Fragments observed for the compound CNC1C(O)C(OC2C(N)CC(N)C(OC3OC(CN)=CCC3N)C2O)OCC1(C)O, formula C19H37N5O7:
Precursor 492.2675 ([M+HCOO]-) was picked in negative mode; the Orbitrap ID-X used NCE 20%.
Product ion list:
strong (>30%): 44.9976 [CHO2-] 446.2619 [C19H36N5O7-]
medium (5-30%): 102.0553 287.1716 [C12H23N4O4-]
weak (<5%): 59.0132 [C2H3O2-] 428.2510 [C19H34N5O6-]
